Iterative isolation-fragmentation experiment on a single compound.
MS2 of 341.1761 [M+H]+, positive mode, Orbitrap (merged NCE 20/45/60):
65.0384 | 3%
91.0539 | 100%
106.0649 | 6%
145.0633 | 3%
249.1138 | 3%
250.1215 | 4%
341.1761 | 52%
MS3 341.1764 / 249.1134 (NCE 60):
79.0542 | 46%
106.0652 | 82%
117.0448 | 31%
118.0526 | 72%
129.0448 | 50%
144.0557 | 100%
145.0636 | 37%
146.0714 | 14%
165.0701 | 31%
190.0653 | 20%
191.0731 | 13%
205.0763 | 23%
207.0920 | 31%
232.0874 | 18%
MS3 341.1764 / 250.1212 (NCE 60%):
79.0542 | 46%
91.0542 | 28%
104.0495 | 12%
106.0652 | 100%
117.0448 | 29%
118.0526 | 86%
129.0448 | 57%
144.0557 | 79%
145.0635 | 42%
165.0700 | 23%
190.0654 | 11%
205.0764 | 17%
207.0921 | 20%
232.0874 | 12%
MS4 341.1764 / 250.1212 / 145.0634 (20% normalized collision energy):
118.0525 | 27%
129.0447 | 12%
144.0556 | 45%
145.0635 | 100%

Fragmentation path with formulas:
C22H21N4+, minus C7H8 gives C15H13N4+
C22H21N4+, minus C7H7 gives C15H14N4+, minus C7H7N gives C8H7N3+
What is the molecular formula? C22H20N4. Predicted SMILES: c1ccc(CNc2nc(NCc3ccccc3)c3ccccc3n2)cc1. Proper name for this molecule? DBeQ.
